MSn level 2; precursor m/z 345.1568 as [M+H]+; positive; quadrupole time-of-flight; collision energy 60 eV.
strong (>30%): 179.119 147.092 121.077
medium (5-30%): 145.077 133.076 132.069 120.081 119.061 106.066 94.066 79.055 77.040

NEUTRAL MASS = 344.1485
FORMULA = C17H20N4O4
RDBE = 10
GROUPS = carboxylic acid, amide, methoxy, pyridine, pyrazole
SMILES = c1c(C(=O)O)cncc1C(=O)NC1CCCc2cn(CCOC)nc21
